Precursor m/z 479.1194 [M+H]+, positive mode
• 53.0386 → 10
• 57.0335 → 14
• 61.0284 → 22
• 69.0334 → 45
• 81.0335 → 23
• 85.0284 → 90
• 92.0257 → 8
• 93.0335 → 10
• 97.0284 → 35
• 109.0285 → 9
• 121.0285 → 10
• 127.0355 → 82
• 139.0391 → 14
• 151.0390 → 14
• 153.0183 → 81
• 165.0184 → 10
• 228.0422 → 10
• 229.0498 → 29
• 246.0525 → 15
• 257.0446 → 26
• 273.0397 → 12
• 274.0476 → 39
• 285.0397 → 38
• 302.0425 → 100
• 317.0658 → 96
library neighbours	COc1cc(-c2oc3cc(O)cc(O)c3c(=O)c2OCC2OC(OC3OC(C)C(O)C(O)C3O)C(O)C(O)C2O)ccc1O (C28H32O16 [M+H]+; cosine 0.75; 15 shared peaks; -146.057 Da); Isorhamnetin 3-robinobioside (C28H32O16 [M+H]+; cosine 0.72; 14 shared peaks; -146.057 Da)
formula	C22H22O12
neutral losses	C6H10O5 (an anhydrohexose) to 317.0658
smiles	COc1cc(-c2oc3cc(O)cc(O)c3c(=O)c2OC2OC(CO)C(O)C(O)C2O)ccc1O
name	isorhamnetin-3-O-glucoside
instrument	Orbitrap ID-X
collision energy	NCE 60
